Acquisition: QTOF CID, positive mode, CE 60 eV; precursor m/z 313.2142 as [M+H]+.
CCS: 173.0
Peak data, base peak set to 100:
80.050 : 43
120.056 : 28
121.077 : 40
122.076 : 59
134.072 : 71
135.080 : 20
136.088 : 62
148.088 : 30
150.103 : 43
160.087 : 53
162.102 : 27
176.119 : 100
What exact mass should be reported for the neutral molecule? 312.2062. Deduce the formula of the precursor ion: C17H25N6+. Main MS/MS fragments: 176.119 C10H14N3+, 136.088 C7H10N3+, 134.072 C7H8N3+. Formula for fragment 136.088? C7H10N3+. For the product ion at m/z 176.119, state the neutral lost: C7H11N3. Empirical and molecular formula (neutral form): C17H24N6. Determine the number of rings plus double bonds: 9. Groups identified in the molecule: piperidine; pyrimidine. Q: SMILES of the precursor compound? Cc1nc(C)c(C)c(N2CCCC(c3nncn3C3CC3)C2)n1. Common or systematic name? 4-[3-(4-cyclopropyl-4H-1,2,4-triazol-3-yl)piperidin-1-yl]-2,5,6-trimethylpyrimidine.
